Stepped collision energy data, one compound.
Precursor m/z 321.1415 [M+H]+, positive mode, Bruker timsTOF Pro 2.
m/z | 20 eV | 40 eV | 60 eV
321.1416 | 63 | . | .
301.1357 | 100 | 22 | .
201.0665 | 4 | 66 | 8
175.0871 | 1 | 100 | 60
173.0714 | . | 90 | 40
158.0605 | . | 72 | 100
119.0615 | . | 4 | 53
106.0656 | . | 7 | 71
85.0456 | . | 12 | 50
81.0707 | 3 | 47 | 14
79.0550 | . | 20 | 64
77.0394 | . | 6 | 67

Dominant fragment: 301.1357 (C17H18FN2O2+) at low energy, 158.0605 (C10H8NO+) at high energy.
Fragments: 301.1357 C17H18FN2O2+, 201.0665 C11H9N2O2+, 175.0871 C10H11N2O+, 173.0714 C10H9N2O+, 158.0605 C10H8NO+, 106.0656 C7H8N+, 85.0456 C5H6F+, 81.0707 C6H9+
Formula: C17H18F2N2O2
Smiles: Cc1coc(-c2cccc(NC(=O)CC3CCCC3(F)F)c2)n1
